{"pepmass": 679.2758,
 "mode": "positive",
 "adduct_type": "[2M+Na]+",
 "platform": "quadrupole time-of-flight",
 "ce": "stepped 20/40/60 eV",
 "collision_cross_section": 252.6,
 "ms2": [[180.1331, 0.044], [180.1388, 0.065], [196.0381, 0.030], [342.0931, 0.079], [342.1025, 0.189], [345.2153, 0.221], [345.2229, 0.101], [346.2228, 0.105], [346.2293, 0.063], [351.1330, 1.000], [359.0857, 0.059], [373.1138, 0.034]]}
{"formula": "C18H20N2O4", "precursor_ion": "C36H40N4NaO8+", "smiles": "O=C(O)CCN(CC1CCCO1)C(=O)c1nccc2ccccc12"}
